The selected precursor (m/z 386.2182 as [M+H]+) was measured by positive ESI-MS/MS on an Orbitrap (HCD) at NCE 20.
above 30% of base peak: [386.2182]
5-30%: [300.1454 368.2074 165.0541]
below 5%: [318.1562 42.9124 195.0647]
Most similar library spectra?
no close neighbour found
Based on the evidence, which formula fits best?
C20H27N5O3
Output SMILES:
c1(=O)n(CC(=O)C(C)(C)C)c(=O)c2c(nc3n(C4CCCC4)c(C)cn23)n1C
Compound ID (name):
8-cyclopentyl-3-(3,3-dimethyl-2-oxobutyl)-1,7-dimethyl-1H,2H,3H,4H,8H-imidazo[1,2-g]purine-2,4-dione
